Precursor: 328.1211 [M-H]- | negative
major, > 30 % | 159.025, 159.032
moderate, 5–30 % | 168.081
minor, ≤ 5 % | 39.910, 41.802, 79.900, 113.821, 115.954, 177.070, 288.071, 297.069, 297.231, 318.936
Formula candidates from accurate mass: C16H24FNOS2 (+0.1 ppm), C19H15N5O (+2.2 ppm), C11H19N7O3S (+4.2 ppm), C16H19N5OS (-8.1 ppm), C11H22ClF2N5S (+9.5 ppm); 42 CHNOPSFCl formulas within 10 ppm
Determine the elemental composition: C19H15N5O
Major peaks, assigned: 159.032 C7H3N4O-
Suggested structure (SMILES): Cc1ccc(-c2cncc(C(=O)Nc3cnc4[nH]ncc4c3)c2)cc1
MS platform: Bruker timsTOF Pro 2
Which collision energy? 60 eV
Collision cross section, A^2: 205.5
